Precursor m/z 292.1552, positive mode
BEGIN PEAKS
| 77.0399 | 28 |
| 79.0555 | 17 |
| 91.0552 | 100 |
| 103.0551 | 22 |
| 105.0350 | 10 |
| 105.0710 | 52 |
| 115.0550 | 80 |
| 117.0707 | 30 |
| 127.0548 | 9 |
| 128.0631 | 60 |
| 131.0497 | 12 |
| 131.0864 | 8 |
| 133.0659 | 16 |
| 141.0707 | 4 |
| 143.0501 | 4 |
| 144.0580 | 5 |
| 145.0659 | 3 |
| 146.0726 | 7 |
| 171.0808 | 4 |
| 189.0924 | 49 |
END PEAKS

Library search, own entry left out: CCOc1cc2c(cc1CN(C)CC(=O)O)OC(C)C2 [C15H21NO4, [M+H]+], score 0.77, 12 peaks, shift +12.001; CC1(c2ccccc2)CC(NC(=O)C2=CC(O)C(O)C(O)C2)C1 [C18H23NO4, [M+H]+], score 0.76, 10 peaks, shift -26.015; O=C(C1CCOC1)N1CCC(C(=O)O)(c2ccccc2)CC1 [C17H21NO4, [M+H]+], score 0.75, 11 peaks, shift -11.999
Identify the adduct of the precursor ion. [M+H]+
Which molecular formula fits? C16H21NO4
Ion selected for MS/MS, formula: C16H22NO4+
Does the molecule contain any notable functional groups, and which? carboxylic acid, amide, benzene ring
Write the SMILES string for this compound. CC(CC(=O)O)NC(=O)c1ccc(C2CCOCC2)cc1
Which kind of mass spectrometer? Bruker timsTOF Pro 2
Which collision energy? 60 eV
CCS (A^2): 175.5
